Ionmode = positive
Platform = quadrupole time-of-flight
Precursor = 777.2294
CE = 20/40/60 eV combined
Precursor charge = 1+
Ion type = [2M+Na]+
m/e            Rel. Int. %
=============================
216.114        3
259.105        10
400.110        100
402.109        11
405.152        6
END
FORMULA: C21H19N3O2S
PRECURSOR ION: C42H38N6NaO4S2+
SMILES: CC1CN(C(=O)c2cscn2)c2ccccc2N(Cc2ccccc2)C1=O
